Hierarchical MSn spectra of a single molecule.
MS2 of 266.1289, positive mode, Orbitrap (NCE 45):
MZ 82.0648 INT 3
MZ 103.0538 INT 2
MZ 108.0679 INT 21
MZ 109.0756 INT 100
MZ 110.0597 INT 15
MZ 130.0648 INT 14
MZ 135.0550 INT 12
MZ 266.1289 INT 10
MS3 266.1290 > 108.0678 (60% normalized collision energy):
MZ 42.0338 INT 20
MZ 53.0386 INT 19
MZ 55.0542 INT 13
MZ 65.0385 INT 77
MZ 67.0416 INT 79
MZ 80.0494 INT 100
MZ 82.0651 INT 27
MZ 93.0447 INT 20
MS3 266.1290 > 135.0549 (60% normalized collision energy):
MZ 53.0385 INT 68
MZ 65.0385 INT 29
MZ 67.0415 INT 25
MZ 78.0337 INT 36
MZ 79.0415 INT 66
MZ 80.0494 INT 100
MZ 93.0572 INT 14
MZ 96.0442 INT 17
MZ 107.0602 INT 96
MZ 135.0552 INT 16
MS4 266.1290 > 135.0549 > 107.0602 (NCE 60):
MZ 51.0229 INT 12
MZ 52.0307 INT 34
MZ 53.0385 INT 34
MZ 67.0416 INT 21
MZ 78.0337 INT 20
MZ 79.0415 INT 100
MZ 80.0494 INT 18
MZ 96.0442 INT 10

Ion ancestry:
C16H16N3O+ -(C10H8NO)-> C6H8N2+
C16H16N3O+ -(C9H9N)-> C7H7N2O+ -(CO)-> C6H7N2+
Adduct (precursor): [M+H]+
Formula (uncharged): C16H15N3O
Top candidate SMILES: Cc1ccncc1NC(=O)C(C)c1cccc(C#N)c1
